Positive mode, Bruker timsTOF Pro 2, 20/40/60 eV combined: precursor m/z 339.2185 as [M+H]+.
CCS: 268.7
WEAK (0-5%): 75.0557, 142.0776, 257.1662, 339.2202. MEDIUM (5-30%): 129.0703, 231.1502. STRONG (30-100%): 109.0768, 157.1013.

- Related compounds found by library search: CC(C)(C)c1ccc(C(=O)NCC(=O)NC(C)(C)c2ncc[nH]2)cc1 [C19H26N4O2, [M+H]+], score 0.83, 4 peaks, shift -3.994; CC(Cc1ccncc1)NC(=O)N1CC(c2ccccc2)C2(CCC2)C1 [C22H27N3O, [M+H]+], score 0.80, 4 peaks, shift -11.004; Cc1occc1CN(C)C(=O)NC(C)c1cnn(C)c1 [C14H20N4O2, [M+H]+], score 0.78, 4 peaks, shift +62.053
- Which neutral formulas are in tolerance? C17H35FOS2 (-0.3 ppm), C12H28ClFN8 (+0.8 ppm), C20H26N4O (+1.7 ppm), C10H24F2N10O (+2.8 ppm), C13H31N4O4P (+8.7 ppm); 25 CHNOPSFCl formulas within 10 ppm
- Composition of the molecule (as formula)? C20H26N4O
- What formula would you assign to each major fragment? 257.1662 C16H21N2O+; 231.1502 C14H19N2O+; 157.1013 C12H13+; 129.0703 C10H9+; 109.0768 C6H9N2+
- Substructures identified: urea, benzene ring, pyrazole
- SMILES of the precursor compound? C12CCCc3cccc(c31)C(NC(=O)N(C)C(C)c1cnn(C)c1)C2
